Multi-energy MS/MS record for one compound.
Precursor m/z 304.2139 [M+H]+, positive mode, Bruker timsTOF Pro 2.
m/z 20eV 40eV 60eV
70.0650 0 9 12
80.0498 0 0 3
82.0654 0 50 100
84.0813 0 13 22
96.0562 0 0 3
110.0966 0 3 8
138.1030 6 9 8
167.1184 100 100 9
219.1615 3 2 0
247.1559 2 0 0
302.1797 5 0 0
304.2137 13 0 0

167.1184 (C9H15N2O+) dominates at low energy and 82.0654 (C5H8N+) at high energy.
Dominant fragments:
167.1184 C9H15N2O+; 84.0813 C5H10N+; 82.0654 C5H8N+; 70.0650 C4H8N+
Formula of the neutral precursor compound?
C16H25N5O
SMILES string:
O=C(CN1CCCC1c1nnc2n1CCCCC2)NC1CC1
